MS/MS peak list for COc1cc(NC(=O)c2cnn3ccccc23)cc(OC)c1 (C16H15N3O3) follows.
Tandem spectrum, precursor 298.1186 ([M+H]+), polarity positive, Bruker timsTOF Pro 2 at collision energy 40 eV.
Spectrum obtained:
strong (>30%): 145.040
medium (5-30%): 119.061 117.045
weak (<5%): 90.034 92.050
